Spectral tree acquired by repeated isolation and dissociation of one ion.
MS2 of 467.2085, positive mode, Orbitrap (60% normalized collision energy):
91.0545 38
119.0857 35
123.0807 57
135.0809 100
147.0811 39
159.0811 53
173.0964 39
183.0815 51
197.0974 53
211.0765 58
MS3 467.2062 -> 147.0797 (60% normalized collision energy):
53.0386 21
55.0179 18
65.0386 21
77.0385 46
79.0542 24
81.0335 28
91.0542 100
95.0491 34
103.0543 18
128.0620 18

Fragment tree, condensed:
C27H31O7+ -(C17H20O6)-> C10H11O+
Identify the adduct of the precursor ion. [M+H]+. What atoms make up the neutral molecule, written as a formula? C27H30O7. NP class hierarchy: Terpenoids / Triterpenoids / Limonoids. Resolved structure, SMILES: COC(=O)CC1C2(C)C3=C(C)C(c4ccoc4)CC3OC2C2OC(=O)C3(C)C=CC(=O)C1(C)C23. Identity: Nimbolide. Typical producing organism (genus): Azadirachta.
